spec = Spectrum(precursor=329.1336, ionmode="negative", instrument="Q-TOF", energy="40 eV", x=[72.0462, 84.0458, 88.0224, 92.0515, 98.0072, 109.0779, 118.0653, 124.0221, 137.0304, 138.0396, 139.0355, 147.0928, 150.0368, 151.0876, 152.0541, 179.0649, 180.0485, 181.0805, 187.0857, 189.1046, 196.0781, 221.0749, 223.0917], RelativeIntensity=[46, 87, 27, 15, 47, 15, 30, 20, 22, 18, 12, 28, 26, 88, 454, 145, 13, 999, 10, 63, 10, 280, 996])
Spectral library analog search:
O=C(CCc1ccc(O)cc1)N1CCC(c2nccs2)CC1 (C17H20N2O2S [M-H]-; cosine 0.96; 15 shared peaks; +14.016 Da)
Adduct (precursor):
[M-H]-
Neutral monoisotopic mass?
330.1402
Molecular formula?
C18H22N2O2S
Key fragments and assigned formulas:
223.0917 C11H15N2OS-; 221.0749 C11H13N2OS-; 181.0805 C9H13N2S-; 179.0649 C9H11N2S-; 152.0541 C8H10NS-; 98.0072 C4H4NS-; 84.0458 C4H6NO-; 72.0462 C3H6NO-
Sum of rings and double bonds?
9
Q: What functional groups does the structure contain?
amide, phenol, benzene ring, piperidine, thiazole
Proposed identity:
3-(4-hydroxyphenyl)-1-[4-(5-methyl-1,3-thiazol-2-yl)piperidin-1-yl]propan-1-one
Predicted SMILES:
Cc1cnc(C2CCN(C(=O)CCc3ccc(O)cc3)CC2)s1
